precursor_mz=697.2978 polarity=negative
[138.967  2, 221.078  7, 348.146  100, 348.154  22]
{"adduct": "[2M-H]-", "formula": "C18H23NO6", "instrument": "Bruker timsTOF Pro 2", "collision_energy": "20 eV", "ccs": "245.2"}
